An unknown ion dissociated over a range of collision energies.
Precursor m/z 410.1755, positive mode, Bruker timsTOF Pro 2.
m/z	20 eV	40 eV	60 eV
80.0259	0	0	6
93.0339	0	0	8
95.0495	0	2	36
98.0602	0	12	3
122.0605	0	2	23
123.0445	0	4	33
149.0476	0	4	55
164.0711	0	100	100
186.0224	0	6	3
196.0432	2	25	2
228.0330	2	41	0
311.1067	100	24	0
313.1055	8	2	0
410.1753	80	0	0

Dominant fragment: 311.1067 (C14H19N2O4S+) at low energy, 164.0711 (C9H10NO2+) at high energy.
adduct: [M+H]+
fragments: 311.1067 C14H19N2O4S+, 228.0330 C9H10NO4S+, 196.0432 C9H10NO2S+, 164.0711 C9H10NO2+, 149.0476 C8H7NO2+, 122.0605 C7H8NO+, 98.0602 C5H8NO+, 95.0495 C6H7O+
formula: C19H27N3O5S
smiles: O=S(=O)(c1ccc(OC)c(NC(C)=O)c1)N1CCCCC1C(=O)N1CCCC1
